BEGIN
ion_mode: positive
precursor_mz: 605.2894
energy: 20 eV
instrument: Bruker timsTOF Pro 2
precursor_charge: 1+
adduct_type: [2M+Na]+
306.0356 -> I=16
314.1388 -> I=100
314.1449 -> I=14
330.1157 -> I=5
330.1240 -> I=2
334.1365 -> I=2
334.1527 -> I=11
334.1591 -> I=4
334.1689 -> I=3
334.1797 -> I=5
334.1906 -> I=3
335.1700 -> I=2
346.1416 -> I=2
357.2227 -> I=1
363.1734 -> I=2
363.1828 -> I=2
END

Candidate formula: C14H18FN5O. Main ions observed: 314.1388 C14H18FN5NaO+.
